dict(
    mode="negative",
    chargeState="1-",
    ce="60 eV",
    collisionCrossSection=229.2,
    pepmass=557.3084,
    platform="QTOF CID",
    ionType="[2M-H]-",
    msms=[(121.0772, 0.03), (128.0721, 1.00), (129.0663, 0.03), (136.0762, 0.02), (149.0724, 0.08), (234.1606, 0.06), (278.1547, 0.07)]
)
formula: C14H21N3O3
rdbe: 6
smiles: Cc1nn(C)cc1CCC(=O)N1CCCCC1C(=O)O
